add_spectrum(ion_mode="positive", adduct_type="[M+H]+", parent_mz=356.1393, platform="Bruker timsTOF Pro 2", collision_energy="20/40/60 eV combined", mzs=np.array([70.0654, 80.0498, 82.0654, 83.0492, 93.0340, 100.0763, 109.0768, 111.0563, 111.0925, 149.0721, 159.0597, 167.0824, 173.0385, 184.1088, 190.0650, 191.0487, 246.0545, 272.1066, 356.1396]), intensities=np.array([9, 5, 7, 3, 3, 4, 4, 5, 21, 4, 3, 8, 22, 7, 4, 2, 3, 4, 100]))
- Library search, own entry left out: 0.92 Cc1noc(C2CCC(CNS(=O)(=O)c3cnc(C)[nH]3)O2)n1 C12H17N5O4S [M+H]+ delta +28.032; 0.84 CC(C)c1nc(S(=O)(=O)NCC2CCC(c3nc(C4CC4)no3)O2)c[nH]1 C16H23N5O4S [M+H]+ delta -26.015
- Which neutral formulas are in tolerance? C14H21N5O4S (+1.7 ppm), C9H16F3N9O3 (-2.2 ppm), C11H19F6N3O3 (-2.9 ppm); 73 CHNOPSFCl formulas within 10 ppm
- Based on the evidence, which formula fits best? C14H21N5O4S
- Parent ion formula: C14H22N5O4S+
- Label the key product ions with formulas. 184.1088 C8H14N3O2+, 167.0824 C8H11N2O2+, 111.0925 C6H11N2+, 82.0654 C5H8N+, 70.0654 C4H8N+
- Neutral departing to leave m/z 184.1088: C6H8N2O2S
- Connectivity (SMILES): n1oc(C2CCC(CNS(=O)(=O)c3c[nH]c(C(C)C)n3)O2)nc1C
